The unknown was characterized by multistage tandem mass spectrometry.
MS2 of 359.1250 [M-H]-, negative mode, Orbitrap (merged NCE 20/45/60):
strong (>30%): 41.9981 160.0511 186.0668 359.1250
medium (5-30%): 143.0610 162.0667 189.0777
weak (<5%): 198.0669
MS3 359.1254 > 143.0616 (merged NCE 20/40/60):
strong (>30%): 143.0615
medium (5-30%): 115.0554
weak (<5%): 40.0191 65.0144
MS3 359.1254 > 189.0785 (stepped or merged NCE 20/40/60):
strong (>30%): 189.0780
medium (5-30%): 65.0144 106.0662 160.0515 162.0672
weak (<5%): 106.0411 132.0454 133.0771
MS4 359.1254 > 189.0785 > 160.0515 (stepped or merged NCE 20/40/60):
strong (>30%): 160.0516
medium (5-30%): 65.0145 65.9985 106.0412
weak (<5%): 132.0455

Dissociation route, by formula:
C19H15N6O2- -(C10H8N4O2)-> C9H7N2-
C19H15N6O2- -(C10H6N2O)-> C9H9N4O- -(CH3N)-> C8H6N3O-
What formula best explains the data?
C19H16N6O2
What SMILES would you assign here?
O=C(c1cc(-c2ccccc2)n[nH]1)N1CCc2nc3cc[nH]n3c(=O)c2C1
